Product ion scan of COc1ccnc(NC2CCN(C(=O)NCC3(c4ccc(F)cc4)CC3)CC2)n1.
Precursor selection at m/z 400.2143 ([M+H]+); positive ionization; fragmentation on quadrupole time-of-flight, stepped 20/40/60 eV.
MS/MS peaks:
84.081 8
109.043 9
121.046 5
126.067 31
149.077 5
164.083 10
209.141 7
235.120 87
252.146 4
400.215 100
CCS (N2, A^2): 185.6
